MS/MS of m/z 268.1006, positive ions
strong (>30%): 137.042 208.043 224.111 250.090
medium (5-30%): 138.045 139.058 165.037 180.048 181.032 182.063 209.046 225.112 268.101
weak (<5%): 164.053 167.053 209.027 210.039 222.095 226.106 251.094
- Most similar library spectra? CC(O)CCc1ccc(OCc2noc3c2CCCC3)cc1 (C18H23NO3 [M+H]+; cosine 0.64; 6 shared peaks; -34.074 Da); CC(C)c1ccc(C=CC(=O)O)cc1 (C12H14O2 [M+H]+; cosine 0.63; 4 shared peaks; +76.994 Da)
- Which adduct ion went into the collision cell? [M+H]+
- Best-fit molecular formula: C13H17NO3S
- Interpreted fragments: 250.090 C13H16NO2S+; 224.111 C12H18NOS+; 208.043 C10H10NO2S+; 181.032 C9H9O2S+; 137.042 C8H9S+
- Does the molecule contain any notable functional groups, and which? carboxylic acid, lactam, thiophene
- Enter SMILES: Cc1ccc(C2C(C(=O)O)CC(=O)N2C(C)C)s1
- MS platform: Bruker timsTOF Pro 2
- Collision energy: 20 eV
- CCS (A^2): 158.4
